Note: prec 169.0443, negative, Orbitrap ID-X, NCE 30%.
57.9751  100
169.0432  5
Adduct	[M-H]-
Formula	C7H10N2OS
Precursor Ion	C7H9N2OS-
Rdbe	4
Class	Diazines / Pyrimidines and pyrimidine derivatives
Smiles	CCCc1cc(=O)nc(S)[nH]1
Name	propylthiouracil
